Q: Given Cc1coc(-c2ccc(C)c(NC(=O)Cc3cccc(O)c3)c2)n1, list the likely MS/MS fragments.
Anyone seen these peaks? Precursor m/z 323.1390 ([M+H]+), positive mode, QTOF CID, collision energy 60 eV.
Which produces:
107.0493: 100 C7H7O+; 77.0385: 57 C6H5+; 120.0811: 33 C8H10N+; 133.0765: 22; 79.0542: 19 C6H7+; 145.0772: 17 C9H9N2+; 159.0922: 14 C10H11N2+; 189.1027: 13 C11H13N2O+; 106.0652: 13 C7H8N+; 146.0840: 13 C9H10N2+; 118.0606: 13; 174.0792: 12 C10H10N2O+; 104.0499: 10 C7H6N+; 105.0574: 8 C7H7N+; 144.0809: 8 C10H10N+; 91.0542: 8 C7H7+; 103.0543: 8 C8H7+; 119.0723: 5; 159.0554: 5; 146.0609: 4 C9H8NO+
Ion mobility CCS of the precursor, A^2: 181.7
